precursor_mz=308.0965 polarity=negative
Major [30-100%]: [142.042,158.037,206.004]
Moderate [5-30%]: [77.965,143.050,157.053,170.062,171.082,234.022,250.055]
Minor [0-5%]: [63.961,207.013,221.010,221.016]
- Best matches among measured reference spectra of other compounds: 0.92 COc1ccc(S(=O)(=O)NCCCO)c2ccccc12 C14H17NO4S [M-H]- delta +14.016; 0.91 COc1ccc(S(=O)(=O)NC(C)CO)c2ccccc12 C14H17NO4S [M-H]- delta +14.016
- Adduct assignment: [M-H]-
- Neutral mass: 309.1035
- From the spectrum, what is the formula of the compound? C15H19NO4S
- What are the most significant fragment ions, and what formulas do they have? 234.022 C11H8NO3S-; 206.004 C10H6O3S-; 142.042 C10H6O-
- Substructures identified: alcohol, sulfonamide, benzene ring
- Name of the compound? 4-ethoxy-N-(2-hydroxypropyl)naphthalene-1-sulfonamide
- Resolved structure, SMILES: CCOc1ccc(S(=O)(=O)NCC(C)O)c2ccccc12
- Instrument: Bruker timsTOF Pro 2
- Collision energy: 40 eV
- Collision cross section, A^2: 174.4
